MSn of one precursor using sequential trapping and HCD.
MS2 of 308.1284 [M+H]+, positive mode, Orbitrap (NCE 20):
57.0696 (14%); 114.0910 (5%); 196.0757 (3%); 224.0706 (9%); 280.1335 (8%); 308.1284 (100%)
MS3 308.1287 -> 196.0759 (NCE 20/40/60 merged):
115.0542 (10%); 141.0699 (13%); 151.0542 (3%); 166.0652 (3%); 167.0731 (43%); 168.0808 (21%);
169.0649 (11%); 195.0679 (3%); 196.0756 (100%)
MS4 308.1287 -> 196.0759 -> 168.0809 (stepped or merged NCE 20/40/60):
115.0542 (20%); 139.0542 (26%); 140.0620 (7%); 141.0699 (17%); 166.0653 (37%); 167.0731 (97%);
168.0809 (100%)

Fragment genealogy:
C19H18NO3+ -(C6H8O2)-> C13H10NO+ -(CO)-> C12H10N+
Which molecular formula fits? C19H17NO3. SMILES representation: c1cccc2c1C(=O)C(=O)c1cc(NC(=O)C(C)(C)C)ccc1-2.
